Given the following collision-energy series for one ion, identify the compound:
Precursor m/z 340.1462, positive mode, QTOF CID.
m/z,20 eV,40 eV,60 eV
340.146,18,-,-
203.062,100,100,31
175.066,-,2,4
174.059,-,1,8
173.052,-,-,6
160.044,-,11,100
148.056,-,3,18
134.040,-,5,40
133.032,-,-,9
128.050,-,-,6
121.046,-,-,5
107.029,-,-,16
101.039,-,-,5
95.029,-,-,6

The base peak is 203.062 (C11H8FN2O+) when the collision energy is low and 160.044 (C9H5FN2+) when it is high.
Adduct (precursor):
[M+H]+
What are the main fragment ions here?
203.062 C11H8FN2O+, 160.044 C9H5FN2+
Formula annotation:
C19H18FN3O2
Proposed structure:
CCOc1ccc(NC(=O)c2cc(C)n(-c3ccc(F)cc3)n2)cc1
